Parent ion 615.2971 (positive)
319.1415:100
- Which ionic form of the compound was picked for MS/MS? [2M+Na]+
- Molecular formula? C18H20N2O2
- What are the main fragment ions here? 319.1415 C18H20N2NaO2+
- MS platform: Bruker timsTOF Pro 2
- Which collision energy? 20 eV
- Collision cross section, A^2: 249.6
